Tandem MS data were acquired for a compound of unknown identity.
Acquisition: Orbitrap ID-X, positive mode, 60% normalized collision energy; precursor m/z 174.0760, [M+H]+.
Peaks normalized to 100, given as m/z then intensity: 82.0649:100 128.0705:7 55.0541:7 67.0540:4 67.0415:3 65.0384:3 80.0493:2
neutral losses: CH2O2 (formic acid (or H2O + CO)) to 128.0705
formula: C7H11NO4
groups: carboxylic acid; primary amine
smiles: NC1(C(=O)O)CCC(C(=O)O)C1
name: trans-ACPD
